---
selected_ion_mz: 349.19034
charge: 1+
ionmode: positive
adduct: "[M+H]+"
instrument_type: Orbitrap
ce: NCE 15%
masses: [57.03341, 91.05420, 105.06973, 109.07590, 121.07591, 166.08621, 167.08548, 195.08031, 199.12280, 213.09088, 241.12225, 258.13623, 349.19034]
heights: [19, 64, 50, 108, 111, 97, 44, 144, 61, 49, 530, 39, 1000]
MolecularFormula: C22H24N2O2. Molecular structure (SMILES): CCOc1cccc(CNCc2ccccn2)c1OCc1ccccc1.
